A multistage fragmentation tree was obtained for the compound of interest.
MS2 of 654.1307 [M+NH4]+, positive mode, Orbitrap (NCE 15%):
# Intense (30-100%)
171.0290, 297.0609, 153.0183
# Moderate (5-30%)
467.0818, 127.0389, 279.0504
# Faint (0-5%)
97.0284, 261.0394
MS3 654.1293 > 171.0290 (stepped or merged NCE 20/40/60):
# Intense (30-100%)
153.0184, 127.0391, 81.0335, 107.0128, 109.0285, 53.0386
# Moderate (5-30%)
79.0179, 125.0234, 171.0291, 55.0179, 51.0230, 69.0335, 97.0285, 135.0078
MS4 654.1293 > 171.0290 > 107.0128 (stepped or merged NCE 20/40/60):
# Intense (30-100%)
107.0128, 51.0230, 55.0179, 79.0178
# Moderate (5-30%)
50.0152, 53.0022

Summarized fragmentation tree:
C27H28NO18+ -(C20H21NO13)-> C7H7O5+ -(CH4O3)-> C6H3O2+
formula	C27H24O18
np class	Shikimates and Phenylpropanoids / Phenolic acids (C6-C1) / Gallotannins
smiles	Oc1cc(C(=O)OC2OC(COC(=O)c3cc(O)c(O)c(O)c3)C(O)C(OC(=O)c3cc(O)c(O)c(O)c3)C2O)cc(O)c1O
name	1,3,6-Tris-o-(3,4,5-trihydroxybenzoyl)hexopyranose
